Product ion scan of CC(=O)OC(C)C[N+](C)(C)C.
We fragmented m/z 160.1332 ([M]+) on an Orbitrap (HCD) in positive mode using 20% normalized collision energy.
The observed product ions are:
43.0176 18
60.0804 3
101.0593 100
160.1331 17
